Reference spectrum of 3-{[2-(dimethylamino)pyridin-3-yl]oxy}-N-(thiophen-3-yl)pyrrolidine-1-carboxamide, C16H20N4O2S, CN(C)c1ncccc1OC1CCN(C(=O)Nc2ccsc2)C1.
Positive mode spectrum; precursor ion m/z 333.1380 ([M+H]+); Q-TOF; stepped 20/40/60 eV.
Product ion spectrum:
strong (>30%): 124.0636 [C6H8N2O+] 139.0872 [C7H11N2O+] 234.1242 [C12H16N3O2+] 333.1384 [C16H21N4O2S+]
medium (5-30%): 70.0652 [C4H8N+] 95.0368 96.0446 [C5H6NO+] 126.0013 [C5H4NOS+] 137.0715 [C7H9N2O+] 149.0714 [C8H9N2O+] 208.1450 [C11H18N3O+] 219.1008 [C11H13N3O2+]
CCS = 171.4
